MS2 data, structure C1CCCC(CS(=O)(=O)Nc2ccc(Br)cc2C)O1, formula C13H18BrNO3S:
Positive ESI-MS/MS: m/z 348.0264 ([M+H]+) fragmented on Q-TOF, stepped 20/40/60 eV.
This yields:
184.984  100
106.066  40
81.070  22
185.980  20
284.064  13
163.043  12
183.976  12
79.054  11
105.058  8
348.027  8
197.992  7
205.146  6
104.050  6
77.039  6
144.081  5
97.065  4
